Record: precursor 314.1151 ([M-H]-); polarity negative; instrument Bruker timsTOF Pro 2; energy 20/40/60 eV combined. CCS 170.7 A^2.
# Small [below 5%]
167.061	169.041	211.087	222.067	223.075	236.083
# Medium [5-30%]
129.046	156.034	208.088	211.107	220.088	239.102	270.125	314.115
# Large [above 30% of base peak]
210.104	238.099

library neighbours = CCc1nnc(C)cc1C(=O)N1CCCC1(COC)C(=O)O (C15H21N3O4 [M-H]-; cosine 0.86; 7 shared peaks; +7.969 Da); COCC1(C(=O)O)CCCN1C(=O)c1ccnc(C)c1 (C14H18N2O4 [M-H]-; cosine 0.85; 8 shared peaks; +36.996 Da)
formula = C16H17N3O4
neutral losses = CO2 (carbon dioxide) to 270.125
rdbe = 10
name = 2-(methoxymethyl)-1-(quinoxaline-5-carbonyl)pyrrolidine-2-carboxylic acid
smiles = COCC1(C(=O)O)CCCN1C(=O)c1cccc2nccnc12
